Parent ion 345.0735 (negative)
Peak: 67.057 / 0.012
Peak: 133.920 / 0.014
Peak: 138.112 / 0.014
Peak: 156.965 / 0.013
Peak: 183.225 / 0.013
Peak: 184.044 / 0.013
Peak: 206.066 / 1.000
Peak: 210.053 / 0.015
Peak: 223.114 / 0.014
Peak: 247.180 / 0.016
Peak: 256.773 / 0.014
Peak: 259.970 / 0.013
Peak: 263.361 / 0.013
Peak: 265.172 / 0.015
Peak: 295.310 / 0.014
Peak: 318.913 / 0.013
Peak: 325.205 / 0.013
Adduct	[M-H]-
Candidate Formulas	C13H14F3N4O2P (+0.4 ppm), C17H18N2O2S2 (-0.6 ppm), C11H23ClN2O4S2 (+5.8 ppm), C13H18N2O7S (-7.8 ppm), C11H16FN6O2PS (+8.9 ppm); 113 CHNOPSFCl formulas within 10 ppm
Formula	C17H18N2O2S2
Fragments	206.066 C11H12NOS-
Smiles	Cc1cccc(NC(=O)C2CSCN2C(=O)c2cccs2)c1C
Name	N-(2,3-dimethylphenyl)-3-(thiophene-2-carbonyl)-1,3-thiazolidine-4-carboxamide
Instrument	Bruker timsTOF Pro 2
Collision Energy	20/40/60 eV combined
Ccs	189.4
